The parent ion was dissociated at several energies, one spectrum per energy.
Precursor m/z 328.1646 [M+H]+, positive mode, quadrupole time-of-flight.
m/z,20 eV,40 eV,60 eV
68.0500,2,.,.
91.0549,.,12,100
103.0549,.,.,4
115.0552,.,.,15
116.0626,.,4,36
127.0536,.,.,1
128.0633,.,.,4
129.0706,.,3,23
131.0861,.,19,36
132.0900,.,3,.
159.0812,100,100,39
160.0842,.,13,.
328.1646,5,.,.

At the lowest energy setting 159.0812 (C11H11O+) is the base peak; at the highest, 91.0549 (C7H7+) is.
fragments	159.0812 C11H11O+, 131.0861 C10H11+, 129.0706 C10H9+, 116.0626 C9H8+, 115.0552 C9H7+, 91.0549 C7H7+
formula	C18H21N3O3
smiles	Cc1noc(C2CC(O)CN2C(=O)c2ccc3c(c2)CCCC3)n1
